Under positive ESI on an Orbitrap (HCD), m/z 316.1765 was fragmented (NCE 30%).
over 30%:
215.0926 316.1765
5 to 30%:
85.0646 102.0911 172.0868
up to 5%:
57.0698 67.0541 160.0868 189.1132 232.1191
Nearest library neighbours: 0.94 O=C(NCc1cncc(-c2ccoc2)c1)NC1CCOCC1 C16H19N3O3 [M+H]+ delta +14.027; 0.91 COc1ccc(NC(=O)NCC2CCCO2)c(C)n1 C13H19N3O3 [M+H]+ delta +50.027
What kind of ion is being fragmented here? [M+H]+
Exact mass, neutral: 315.1695
Which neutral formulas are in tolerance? C12H26FNO7 (-0.3 ppm), C16H21N5O2 (-1.0 ppm), C11H22ClN9 (+1.8 ppm), C13H22FN5O3 (-4.6 ppm); 12 CHNOPSFCl formulas within 5 ppm
Deduce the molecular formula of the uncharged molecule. C16H21N5O2
Main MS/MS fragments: 215.0926 C11H11N4O+; 172.0868 C10H10N3+; 160.0868 C9H10N3+; 102.0911 C5H12NO+; 85.0646 C5H9O+
Best-matching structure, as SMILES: Cn1nccc1-c1ccc(CNC(=O)NC2CCOCC2)cn1
